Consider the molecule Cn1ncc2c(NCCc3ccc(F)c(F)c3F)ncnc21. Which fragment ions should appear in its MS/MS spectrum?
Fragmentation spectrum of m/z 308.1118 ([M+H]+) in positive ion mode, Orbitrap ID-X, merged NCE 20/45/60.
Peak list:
# Mass  INTENSITY  annotation
308.1118  1.00  C14H13F3N5+
159.0415  0.75  C8H6F3+
150.0773  0.07  C6H8N5+
147.0350  0.22
139.0352  0.25  C8H5F2+
133.0257  0.05  C6H4F3+
119.0289  0.06  C8H4F+
109.0445  0.16  C7H6F+
